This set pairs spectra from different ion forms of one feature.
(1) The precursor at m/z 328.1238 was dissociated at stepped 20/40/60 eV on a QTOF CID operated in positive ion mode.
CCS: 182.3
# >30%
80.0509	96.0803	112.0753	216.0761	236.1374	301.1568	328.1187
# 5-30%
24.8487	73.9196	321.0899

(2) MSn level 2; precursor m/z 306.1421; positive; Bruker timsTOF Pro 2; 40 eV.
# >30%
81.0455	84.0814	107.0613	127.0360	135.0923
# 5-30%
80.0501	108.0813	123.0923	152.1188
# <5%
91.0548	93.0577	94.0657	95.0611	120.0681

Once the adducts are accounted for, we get 305.1346 from 328.1238 as [M+Na]+; 305.1348 from 306.1421 as [M+H]+.
1. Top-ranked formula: C16H17F2N3O
2. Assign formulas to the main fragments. from the [M+Na]+ precursor, 112.0753 C6H10NO+; 96.0803 C6H10N+
3. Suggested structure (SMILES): O=C(Cc1ccc(F)c(F)c1)N1CCCCC1c1cn[nH]c1
